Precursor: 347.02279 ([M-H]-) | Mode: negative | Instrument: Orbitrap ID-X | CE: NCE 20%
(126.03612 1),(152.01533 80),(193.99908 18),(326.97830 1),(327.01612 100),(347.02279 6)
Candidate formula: C14H9ClF4N2O2. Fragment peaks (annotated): 327.01612 C14H7ClF3N2O2-, 193.99908 C7H4ClF3N-, 152.01533 C7H3FNO2-. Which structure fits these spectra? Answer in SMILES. O=C(Nc1ccc(Cl)c(C(F)(F)F)c1)Nc1ccc(O)cc1F.
